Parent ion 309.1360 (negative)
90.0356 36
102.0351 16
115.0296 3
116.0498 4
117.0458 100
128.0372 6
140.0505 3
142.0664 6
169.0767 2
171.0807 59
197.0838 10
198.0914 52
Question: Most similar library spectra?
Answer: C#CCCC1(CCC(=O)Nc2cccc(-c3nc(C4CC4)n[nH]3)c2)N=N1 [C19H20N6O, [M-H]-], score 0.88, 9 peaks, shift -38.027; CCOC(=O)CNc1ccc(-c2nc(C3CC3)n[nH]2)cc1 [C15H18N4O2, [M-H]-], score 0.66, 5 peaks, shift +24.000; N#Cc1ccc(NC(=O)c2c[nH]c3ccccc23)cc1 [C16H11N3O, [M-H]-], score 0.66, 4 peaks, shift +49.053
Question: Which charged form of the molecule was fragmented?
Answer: [M-H]-
Question: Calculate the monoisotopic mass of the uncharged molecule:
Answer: 310.1430
Question: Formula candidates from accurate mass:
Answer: C17H18N4O2 (+1.0 ppm), C9H19F5N4O2 (+1.5 ppm), C12H19ClN8 (+3.7 ppm), C12H18F4N4O (+5.2 ppm), C16H22O6 (+5.3 ppm); 32 CHNOPSFCl formulas within 10 ppm
Question: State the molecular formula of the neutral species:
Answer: C17H18N4O2
Question: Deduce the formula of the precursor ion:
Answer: C17H17N4O2-
Question: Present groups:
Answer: alcohol, aniline nitrogen, benzene ring, furan
Question: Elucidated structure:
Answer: OCc1ccc(CNc2cccc(-c3nc(C4CC4)n[nH]3)c2)o1
Question: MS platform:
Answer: Bruker timsTOF Pro 2
Question: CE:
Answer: 60 eV
Question: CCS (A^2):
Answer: 173.8
